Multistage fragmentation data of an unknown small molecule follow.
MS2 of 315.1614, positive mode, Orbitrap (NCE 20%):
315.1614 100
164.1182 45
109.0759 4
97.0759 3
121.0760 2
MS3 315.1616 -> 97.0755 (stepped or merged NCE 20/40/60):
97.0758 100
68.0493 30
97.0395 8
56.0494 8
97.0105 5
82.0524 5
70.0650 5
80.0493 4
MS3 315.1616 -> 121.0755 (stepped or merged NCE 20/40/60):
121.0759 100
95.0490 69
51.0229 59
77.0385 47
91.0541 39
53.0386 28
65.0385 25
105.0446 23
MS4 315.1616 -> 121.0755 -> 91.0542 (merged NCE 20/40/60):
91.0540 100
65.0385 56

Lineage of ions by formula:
C17H20FN4O+ -(C12H11FN2O)-> C5H9N2+
C17H20FN4O+ -(C10H11FN2O)-> C7H9N2+ -(H2N2)-> C7H7+
1. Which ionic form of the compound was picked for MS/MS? [M+H]+
2. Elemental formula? C17H19FN4O
3. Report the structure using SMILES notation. c1(C2CC2)cc2n(n1)CCN(C(=O)NCc1ccc(F)cc1)C2
